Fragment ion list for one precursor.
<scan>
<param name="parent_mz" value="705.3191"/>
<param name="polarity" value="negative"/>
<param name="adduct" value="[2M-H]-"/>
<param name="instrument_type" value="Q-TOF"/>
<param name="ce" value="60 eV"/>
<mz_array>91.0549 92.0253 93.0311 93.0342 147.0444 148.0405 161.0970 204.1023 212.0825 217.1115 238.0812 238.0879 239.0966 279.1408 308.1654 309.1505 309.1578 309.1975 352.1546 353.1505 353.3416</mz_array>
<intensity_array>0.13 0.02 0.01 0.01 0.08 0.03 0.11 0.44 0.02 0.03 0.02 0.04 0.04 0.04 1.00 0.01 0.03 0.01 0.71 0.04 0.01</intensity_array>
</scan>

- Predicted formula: C21H23NO4
- Connectivity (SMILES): O=C(NC(Cc1ccccc1)C(=O)O)c1cccc(OC2CCCC2)c1
